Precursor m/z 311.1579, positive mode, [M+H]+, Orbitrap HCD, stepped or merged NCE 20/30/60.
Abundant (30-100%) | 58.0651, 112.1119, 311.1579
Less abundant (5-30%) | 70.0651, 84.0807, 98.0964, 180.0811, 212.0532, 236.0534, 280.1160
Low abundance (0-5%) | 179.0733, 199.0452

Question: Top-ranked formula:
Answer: C19H22N2S
Question: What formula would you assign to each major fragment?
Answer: 180.0811 C13H10N+; 112.1119 C7H14N+; 58.0651 C3H8N+
Question: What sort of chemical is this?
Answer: Benzothiazines / Phenothiazines
Question: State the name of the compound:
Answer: Pecazine
Question: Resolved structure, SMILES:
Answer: CN1CCCC(CN2c3ccccc3Sc3ccccc32)C1
